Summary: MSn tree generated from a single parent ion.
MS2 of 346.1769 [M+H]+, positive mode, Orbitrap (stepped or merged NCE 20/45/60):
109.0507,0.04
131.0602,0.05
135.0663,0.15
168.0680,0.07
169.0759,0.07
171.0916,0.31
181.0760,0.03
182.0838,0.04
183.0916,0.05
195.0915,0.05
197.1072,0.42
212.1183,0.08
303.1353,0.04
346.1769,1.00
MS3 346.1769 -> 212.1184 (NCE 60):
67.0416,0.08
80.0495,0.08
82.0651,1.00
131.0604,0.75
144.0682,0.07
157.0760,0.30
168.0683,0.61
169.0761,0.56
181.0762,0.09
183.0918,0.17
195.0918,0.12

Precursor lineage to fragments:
C19H20N7+ -(C6H6N4)-> C13H14N3+
Formula:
C19H19N7
Structure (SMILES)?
Cc1nnc2c(N3CCC(c4ccc5cccnc5n4)CC3)nccn12
